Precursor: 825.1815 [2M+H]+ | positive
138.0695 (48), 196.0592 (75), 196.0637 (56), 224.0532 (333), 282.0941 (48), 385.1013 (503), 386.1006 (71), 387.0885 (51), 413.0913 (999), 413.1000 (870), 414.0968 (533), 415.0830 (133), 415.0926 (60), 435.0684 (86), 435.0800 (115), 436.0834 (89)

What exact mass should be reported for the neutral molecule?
412.0869
Q: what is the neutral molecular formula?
C19H16F4N2O2S
Which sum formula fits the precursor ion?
C38H33F8N4O4S2+
Assigned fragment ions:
196.0592 C10H11FNS+
Structure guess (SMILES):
O=C(Nc1cccc(C(F)(F)F)c1)C1CSC(Cc2ccccc2F)C(=O)N1
Instrument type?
Bruker timsTOF Pro 2
Which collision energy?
40 eV
CCS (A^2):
262.4
